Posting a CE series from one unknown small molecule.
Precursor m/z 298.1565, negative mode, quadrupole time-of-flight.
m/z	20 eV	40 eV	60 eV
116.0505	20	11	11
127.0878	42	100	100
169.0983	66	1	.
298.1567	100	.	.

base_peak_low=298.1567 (C17H20N3O2-); base_peak_high=127.0878 (C6H11N2O-)
{"adduct": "[M-H]-", "fragments": "169.0983 C8H13N2O2-; 127.0878 C6H11N2O-; 116.0505 C8H6N-", "formula": "C17H21N3O2", "smiles": "NC(=O)C1CCCN(C(=O)CCc2c[nH]c3ccccc23)C1"}
